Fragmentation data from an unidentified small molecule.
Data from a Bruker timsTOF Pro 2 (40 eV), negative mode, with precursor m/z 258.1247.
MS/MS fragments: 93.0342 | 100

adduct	[M-H]-
formula	C14H17N3O2
smiles	Cc1cc(C(=O)NC(C)COc2ccccc2)[nH]n1
